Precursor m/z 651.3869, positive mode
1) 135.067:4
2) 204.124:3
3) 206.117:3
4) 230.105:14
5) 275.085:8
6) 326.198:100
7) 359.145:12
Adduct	[2M+H]+
Formula	C18H23N5O
Precursor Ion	C36H47N10O2+
Fragments	326.198 C18H24N5O+, 230.105 C11H12N5O+, 135.067 C6H7N4+
Rdbe	10
Smiles	O=C(C(C1CC1)C1CC1)N1CCC(Nc2ccc3nccn3n2)C1
Instrument	Bruker timsTOF Pro 2
Collision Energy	60 eV
Ccs	253.9
